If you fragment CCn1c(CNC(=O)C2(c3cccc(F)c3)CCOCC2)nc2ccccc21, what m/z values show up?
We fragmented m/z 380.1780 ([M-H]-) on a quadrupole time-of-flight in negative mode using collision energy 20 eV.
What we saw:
strong (>30%): 179.0891 [C11H12FO-] 352.1470 [C20H19FN3O2-] 334.1423
medium (5-30%): 334.1690
weak (<5%): 157.1616 105.0796 344.0818
Ion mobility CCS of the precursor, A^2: 198.2
